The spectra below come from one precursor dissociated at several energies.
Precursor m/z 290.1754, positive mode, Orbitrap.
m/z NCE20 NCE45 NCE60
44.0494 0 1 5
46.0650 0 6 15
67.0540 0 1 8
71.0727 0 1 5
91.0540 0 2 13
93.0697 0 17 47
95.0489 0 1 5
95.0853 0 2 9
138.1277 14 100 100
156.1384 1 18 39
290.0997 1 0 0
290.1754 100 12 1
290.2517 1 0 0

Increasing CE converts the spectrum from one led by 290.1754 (C17H24NO3+) to one led by 138.1277 (C9H16N+).
Which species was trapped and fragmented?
[M]+
Formula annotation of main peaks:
156.1384 C9H18NO+, 138.1277 C9H16N+, 93.0697 C7H9+, 91.0540 C7H7+, 46.0650 C2H8N+
Deduce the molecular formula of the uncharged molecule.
C17H24NO3+
Chemotaxonomic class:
Alkaloids and derivatives / Tropane alkaloids
Compound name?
Methylhomatropine
Compound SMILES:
C[N+]1(C)C2CCC1CC(OC(=O)C(O)c1ccccc1)C2
